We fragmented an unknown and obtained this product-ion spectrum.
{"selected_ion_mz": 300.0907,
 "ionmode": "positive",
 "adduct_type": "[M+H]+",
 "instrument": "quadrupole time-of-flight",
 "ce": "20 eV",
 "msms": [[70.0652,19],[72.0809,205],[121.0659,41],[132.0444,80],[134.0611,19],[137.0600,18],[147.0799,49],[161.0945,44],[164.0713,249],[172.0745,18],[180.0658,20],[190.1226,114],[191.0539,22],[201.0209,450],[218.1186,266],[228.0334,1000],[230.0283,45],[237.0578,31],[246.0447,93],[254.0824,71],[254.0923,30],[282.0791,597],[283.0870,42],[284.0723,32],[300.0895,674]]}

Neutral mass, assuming [M+H]+: 300.0907 - 1.0073 = 299.0834 Da.
Of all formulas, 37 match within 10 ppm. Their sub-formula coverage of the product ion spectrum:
C13H17NO5S +2.3 ppm, 98%
C15H14N3O2P +3.5 ppm, 87%
C8H18ClN5O3S +5.1 ppm, 93%
Taking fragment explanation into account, C13H17NO5S ranks highest (+2.3 ppm; RDBE 6).
Main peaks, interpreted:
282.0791 C13H16NO4S+, loss of water (H2O)
254.0824 C12H16NO3S+, loss of formic acid (or H2O + CO) (CH2O2)
246.0447 C9H12NO5S+, loss of C4H6
230.0283 C12H8NO2S+, loss of CH10O3
228.0334 C9H10NO4S+, loss of C4H8O
201.0209 C8H9O4S+, loss of C5H9NO
72.0809 C4H10N+, loss of C9H8O5S
Fragments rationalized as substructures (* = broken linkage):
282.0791 *C(=O)Cc1cc(S(=O)(=O)NC(C)C=C)ccc1OC
254.0824 *Cc1cc(S(=O)(=O)NC(C)C=C)ccc1OC
246.0447 *NS(=O)(=O)c1ccc(OC)c(CC(=O)O)c1
228.0334 *NS(=O)(=O)c1ccc(OC)c(CC(*)=O)c1
The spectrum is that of 2-{5-[(but-3-en-2-yl)sulfamoyl]-2-methoxyphenyl}acetic acid, C13H17NO5S, SMILES C=CC(C)NS(=O)(=O)c1ccc(OC)c(CC(=O)O)c1.
